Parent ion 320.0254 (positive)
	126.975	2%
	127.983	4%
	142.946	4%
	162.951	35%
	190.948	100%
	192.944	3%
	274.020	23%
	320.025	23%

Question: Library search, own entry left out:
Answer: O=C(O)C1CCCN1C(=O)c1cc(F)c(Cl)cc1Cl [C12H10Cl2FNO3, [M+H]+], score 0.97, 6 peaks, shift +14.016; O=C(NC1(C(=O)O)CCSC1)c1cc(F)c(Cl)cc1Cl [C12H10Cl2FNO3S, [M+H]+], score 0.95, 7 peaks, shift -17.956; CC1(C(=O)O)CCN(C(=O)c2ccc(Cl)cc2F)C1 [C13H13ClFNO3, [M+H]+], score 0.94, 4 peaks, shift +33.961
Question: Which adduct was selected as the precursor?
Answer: [M+H]+
Question: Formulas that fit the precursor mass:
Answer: C7H9F3N3O6P (+0.1 ppm), C13H12Cl2FNO3 (+0.9 ppm), C11H11Cl2F4NO (+8.6 ppm), C12H3F2N5O4 (+8.8 ppm), C8H8ClFN7O2P (+9.9 ppm); 80 CHNOPSFCl formulas within 10 ppm
Question: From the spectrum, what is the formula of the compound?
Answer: C13H12Cl2FNO3
Question: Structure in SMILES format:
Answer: CC1(C(=O)O)CCN(C(=O)c2cc(F)c(Cl)cc2Cl)C1
Question: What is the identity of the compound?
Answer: 1-(2,4-dichloro-5-fluorobenzoyl)-3-methylpyrrolidine-3-carboxylic acid
Question: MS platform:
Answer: Bruker timsTOF Pro 2
Question: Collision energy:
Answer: 20/40/60 eV combined
Question: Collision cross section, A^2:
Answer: 165.5
